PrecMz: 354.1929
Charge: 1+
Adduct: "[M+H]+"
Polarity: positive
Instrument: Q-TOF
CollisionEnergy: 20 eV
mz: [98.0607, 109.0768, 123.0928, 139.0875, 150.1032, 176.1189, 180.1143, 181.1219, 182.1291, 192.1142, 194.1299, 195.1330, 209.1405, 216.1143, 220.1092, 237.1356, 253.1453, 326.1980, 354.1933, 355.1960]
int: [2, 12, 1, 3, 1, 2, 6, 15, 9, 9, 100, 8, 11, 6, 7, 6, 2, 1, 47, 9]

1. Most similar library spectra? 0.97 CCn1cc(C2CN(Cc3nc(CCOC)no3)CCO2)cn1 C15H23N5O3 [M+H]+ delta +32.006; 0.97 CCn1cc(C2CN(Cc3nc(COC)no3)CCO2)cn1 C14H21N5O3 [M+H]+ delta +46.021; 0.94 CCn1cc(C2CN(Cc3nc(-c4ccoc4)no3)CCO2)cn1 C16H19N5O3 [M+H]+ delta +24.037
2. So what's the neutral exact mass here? 353.1852
3. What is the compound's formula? C19H23N5O2
4. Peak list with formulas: 194.1299 C10H16N3O+, 182.1291 C9H16N3O+, 109.0768 C6H9N2+
5. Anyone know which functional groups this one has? tertiary amine, benzene ring, morpholine, pyrazole
6. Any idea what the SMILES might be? c1(Cc2noc(CN3CCOC(c4cnn(CC)c4)C3)n2)ccccc1
